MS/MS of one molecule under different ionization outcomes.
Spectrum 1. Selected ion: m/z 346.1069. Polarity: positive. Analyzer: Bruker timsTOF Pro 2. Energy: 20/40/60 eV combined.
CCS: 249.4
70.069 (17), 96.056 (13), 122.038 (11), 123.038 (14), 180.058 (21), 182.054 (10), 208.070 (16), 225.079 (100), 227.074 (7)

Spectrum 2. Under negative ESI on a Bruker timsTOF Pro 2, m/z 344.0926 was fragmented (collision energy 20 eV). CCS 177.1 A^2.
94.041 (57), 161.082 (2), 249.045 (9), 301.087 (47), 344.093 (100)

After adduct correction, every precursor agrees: 345.0996 from 346.1069 as [M+H]+; 345.0999 from 344.0926 as [M-H]-.
- Which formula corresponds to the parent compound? C16H16ClN5O2
- Note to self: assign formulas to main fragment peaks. from the [M+H]+ precursor, 225.079 C11H14ClN2O+, 180.058 C10H11ClN+, 96.056 C4H6N3+
- Any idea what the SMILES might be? O=C(Nc1ccncn1)NC1CCCN(c2ccccc2Cl)C1=O
- Substance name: 3-[1-(2-chlorophenyl)-2-oxopiperidin-3-yl]-1-(pyrimidin-4-yl)urea
